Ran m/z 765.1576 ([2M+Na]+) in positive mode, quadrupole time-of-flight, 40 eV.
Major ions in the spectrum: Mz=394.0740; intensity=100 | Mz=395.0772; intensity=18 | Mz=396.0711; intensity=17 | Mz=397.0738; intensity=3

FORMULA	C19H15ClFN3O2
